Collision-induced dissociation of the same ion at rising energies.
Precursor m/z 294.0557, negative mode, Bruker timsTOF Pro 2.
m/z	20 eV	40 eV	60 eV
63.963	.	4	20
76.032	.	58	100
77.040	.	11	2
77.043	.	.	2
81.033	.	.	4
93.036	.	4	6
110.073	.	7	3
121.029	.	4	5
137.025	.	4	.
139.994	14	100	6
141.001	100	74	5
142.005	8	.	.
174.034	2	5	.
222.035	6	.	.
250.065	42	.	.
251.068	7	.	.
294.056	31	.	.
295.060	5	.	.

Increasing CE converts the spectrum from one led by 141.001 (C6H5O2S-) to one led by 76.032 (C6H4-).
Adduct	[M-H]-
Fragments	250.065 C11H12N3O2S-, 141.001 C6H5O2S-, 139.994 C4H2N3OS-, 77.040 C6H5-, 76.032 C6H4-, 63.963 O2S-
Formula	C12H13N3O4S
Smiles	CCn1cc(NS(=O)(=O)c2ccc(C(=O)O)cc2)cn1
